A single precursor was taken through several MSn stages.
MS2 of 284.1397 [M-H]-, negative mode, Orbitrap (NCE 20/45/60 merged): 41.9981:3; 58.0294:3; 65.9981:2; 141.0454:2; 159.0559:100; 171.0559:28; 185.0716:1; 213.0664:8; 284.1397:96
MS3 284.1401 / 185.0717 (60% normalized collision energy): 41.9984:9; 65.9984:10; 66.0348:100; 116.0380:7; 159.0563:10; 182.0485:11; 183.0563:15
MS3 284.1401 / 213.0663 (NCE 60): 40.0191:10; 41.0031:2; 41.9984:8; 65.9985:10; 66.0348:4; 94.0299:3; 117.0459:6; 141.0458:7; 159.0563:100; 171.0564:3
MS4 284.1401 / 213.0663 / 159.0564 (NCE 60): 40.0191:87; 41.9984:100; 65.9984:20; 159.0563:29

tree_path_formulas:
C16H18N3O2-, minus C5H9NO gives C11H9N2O-
C16H18N3O2-, minus C4H9N gives C12H9N2O2-, minus C3H2O gives C9H7N2O-
formula	C16H19N3O2
smiles	CC1CC1NC(=O)CCCc1nc2ccccc2c(=O)[nH]1
